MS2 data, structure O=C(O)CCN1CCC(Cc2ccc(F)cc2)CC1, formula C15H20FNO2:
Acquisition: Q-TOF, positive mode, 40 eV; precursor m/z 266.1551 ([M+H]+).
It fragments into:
206.1348 100
109.0455 53
70.0664 12
96.0816 10
163.0926 7
135.0612 5
97.0892 3
82.0668 2
149.0771 2
Collision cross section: 165.1
